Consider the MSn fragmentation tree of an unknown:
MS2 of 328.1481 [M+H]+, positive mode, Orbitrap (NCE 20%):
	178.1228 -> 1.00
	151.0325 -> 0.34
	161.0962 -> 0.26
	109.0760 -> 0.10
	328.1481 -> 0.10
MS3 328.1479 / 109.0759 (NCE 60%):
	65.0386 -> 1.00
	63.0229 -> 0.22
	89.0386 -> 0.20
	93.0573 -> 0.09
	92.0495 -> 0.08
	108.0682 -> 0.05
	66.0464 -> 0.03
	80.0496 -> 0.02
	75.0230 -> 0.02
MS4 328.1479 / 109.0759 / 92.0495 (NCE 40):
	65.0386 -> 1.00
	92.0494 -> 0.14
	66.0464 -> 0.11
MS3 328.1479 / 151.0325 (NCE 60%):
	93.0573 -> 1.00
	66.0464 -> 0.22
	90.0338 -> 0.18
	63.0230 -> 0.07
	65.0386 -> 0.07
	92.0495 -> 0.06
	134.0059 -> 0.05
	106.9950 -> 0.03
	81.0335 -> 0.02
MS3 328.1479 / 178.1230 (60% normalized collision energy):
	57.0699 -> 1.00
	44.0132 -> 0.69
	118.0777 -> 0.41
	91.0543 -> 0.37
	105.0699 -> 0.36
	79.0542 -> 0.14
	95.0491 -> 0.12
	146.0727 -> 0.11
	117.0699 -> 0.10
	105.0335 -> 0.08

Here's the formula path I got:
C18H22N3OS+, minus C12H13NOS gives C6H9N2+, minus H3N gives C6H6N+
C18H22N3OS+, minus C11H15NO gives C7H7N2S+
C18H22N3OS+, minus C7H6N2S gives C11H16NO+
1. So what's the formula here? C18H21N3OS
2. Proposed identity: Tenovin-3
3. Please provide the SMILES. c1cc(C(=O)NC(=S)Nc2ccc(N)cc2)ccc1C(C)(C)C
